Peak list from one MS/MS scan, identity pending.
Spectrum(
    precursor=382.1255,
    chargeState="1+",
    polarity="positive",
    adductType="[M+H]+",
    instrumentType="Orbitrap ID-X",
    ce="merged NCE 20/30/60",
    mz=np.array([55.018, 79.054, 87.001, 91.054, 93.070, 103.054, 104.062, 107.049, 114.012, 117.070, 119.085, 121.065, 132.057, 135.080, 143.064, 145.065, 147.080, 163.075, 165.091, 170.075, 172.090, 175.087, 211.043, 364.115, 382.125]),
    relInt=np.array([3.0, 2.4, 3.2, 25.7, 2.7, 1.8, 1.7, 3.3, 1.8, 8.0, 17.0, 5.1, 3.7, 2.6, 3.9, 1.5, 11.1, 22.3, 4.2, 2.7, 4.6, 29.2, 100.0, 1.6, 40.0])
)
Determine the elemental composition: C17H23N3O3S2
Connectivity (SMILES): c12ccc(S(=O)(=O)NCc3nnc(C(C)(C)C)s3)cc1CC(C)(C)O2
